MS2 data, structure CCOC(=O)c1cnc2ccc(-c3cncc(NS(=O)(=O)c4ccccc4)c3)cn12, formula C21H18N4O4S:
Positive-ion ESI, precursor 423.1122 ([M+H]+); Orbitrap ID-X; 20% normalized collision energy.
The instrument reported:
strong (>30%): 146.096 423.112 [C21H19N4O4S+]
medium (5-30%): 147.099 282.111
weak (<5%): 148.102 362.094 395.082
